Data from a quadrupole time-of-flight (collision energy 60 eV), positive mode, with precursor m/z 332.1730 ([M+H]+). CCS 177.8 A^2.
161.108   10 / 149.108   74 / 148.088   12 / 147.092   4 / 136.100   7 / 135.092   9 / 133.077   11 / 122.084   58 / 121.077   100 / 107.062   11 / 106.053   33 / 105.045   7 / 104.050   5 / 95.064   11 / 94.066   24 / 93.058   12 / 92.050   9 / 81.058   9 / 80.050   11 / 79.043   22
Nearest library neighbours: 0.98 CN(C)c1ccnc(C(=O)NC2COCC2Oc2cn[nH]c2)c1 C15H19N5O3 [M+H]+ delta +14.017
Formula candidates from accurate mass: C16H21N5O3 (+3.9 ppm), C12H25F3N3O2P (+6.3 ppm), C11H19F2N9O (-7.1 ppm), C16H24ClF2N3 (+9.2 ppm); 36 CHNOPSFCl formulas within 10 ppm
Formula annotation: C16H21N5O3
Formula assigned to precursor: C16H22N5O3+
Identify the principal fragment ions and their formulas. 149.108 C9H13N2+, 122.084 C7H10N2+, 121.077 C7H9N2+
What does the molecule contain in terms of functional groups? amide; pyridine; pyrazole
SMILES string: CN(C)c1ccnc(C(=O)NC2COCC2Oc2cnn(C)c2)c1
